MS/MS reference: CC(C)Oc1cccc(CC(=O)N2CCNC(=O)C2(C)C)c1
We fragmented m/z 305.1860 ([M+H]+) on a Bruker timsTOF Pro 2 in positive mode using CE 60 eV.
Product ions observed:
107.050	100
77.039	22
79.055	7
112.076	5
178.087	4
